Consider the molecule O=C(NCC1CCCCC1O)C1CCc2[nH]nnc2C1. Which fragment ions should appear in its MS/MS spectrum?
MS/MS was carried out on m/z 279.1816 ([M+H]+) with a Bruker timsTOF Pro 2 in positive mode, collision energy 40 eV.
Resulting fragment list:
mz,intensity
77.0402,27
79.0553,24
93.0708,17
94.0661,100
95.0865,100
96.0817,50
112.1127,22
122.0608,23
122.0724,45
139.0875,14
150.0669,28
151.0873,15
CCS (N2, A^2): 173.6
